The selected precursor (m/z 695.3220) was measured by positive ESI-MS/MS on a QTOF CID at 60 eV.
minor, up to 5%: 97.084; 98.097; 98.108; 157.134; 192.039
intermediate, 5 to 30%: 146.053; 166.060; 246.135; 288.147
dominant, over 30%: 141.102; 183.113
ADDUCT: [2M+H]+
FORMULA: C14H20F3N5O2
NAME: 1-[(1-acetylpiperidin-4-yl)methyl]-3-[1-methyl-3-(trifluoromethyl)-1H-pyrazol-4-yl]urea
SMILES: CC(=O)N1CCC(CNC(=O)Nc2cn(C)nc2C(F)(F)F)CC1
